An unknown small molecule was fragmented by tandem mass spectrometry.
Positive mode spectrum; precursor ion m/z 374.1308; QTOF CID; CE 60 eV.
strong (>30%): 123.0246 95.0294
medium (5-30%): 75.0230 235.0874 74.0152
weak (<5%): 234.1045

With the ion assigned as [M+H]+, the free molecule has mass 374.1308 - 1.0073 = 373.1235.
Mass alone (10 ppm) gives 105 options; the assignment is C22H16FN3O2, error +2.3 ppm, RDBE 16.
Annotated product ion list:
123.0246 C7H4FO+, loss of C15H13N3O
95.0294 C6H4F+, loss of C16H13N3O2
75.0230 C6H3+, loss of C16H14FN3O2
Observed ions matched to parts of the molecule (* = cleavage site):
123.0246 *C(=O)c1cccc(F)c1
95.0294 *c1cccc(F)c1
75.0230 *c1cccc(*)c1
Compound: Cc1ccc(NC(=O)c2cccc(F)c2)c(-c2nc3ccccc3nc2O)c1; Formula: C22H16FN3O2
